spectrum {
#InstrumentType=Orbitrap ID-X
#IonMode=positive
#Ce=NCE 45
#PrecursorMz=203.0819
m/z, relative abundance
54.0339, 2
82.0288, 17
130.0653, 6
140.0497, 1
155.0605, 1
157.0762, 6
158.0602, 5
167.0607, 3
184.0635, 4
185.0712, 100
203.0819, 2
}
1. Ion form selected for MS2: [M+H]+
2. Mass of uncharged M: 202.0742
3. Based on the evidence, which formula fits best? C11H10N2O2
4. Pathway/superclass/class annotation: Alkaloids > Anthranilic acid alkaloids > Quinazoline alkaloids
5. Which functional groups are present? alcohol, benzene ring, pyrimidine
6. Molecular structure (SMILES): O=c1c2ccccc2nc2n1CCC2O
7. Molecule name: Vasicinone
8. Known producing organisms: Justicia adhatoda, Peganum harmala, Peganum nigellastrum, among others
